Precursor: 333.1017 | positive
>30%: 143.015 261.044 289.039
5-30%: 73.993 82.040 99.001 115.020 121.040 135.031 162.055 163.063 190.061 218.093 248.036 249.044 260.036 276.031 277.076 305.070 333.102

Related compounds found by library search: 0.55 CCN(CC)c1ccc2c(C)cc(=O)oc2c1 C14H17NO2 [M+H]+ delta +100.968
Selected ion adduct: [M+H]+
MONOISOTOPIC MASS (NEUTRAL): 332.0943
Elemental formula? C15H16N4O3S
Number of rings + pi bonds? 10
Which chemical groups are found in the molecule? benzene ring
Elucidated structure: c1(=O)c(C)nnc2sc(-c3cccc(OCC)c3OCC)nn12
Which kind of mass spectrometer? Orbitrap ID-X
Energy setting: NCE 45
